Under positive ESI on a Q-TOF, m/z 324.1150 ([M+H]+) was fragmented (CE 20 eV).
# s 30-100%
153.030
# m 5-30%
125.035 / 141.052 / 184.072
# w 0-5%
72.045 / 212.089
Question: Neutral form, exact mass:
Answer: 323.1081
Question: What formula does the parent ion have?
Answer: C15H16F2N3O3+
Question: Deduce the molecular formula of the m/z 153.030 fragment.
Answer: C6H5N2O3+
Question: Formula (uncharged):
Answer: C15H15F2N3O3
Question: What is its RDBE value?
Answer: 9
Question: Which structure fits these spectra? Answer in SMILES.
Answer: CC(c1ccc(F)c(F)c1)N(C)C(=O)Cn1[nH]c(=O)ccc1=O
